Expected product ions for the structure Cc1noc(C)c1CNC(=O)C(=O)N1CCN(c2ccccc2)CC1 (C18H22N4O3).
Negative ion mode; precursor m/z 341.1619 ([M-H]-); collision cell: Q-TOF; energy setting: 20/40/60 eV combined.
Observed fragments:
92.050	4	C6H6N-
96.046	8	C5H6NO-
106.066	40	C7H8N-
123.056	22	C6H7N2O-
151.051	6	C7H7N2O2-
159.093	6	C10H11N2-
161.108	35	C10H13N2-
204.115	12	C11H14N3O-
232.110	91	C12H14N3O2-
313.167	12	C17H21N4O2-
341.162	100	C18H21N4O3-
